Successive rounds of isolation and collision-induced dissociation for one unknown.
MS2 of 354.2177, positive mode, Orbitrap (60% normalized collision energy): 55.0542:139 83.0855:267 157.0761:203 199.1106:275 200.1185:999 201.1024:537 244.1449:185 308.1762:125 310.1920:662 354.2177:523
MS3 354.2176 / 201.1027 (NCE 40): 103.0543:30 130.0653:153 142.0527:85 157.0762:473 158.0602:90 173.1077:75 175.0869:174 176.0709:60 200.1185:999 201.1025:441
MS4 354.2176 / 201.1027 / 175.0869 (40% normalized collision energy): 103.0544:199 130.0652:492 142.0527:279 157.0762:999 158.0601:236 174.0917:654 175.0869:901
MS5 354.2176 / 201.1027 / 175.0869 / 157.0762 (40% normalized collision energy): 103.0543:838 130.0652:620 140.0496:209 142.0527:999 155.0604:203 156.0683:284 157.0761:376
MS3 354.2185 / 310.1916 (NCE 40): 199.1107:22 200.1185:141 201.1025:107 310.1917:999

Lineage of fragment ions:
C21H28N3O2+, minus C9H15NO gives C12H13N2O+, minus C2H2 gives C10H11N2O+, minus H2O gives C10H9N2+
C21H28N3O2+, minus C2H4O gives C19H24N3O+
1. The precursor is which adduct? [M+H]+
2. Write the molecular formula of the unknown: C21H27N3O2
3. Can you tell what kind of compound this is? Aminoquinolines and derivatives
4. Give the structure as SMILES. Cc1cc(N2CCOCC2)nc2ccc(NC(=O)C3CCCCC3)cc12
